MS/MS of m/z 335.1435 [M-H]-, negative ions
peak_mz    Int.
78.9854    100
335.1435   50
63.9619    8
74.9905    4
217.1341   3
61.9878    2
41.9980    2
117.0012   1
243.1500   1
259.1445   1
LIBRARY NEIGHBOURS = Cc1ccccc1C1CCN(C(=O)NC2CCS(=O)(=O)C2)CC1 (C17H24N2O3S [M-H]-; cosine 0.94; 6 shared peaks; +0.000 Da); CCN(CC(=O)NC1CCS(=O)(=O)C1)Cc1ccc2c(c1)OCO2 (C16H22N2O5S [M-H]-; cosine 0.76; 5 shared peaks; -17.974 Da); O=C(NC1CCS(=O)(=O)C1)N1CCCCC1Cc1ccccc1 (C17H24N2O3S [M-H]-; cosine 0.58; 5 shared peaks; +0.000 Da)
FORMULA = C17H24N2O3S
PRECURSOR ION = C17H23N2O3S-
FRAGMENTS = 78.9854 CH3O2S-; 74.9905 C2H3OS-; 63.9619 O2S-
SMILES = C1CN(C(=O)NC2CCS(=O)(=O)C2)CCC1Cc1ccccc1
INSTRUMENT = Orbitrap ID-X
COLLISION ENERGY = NCE 20
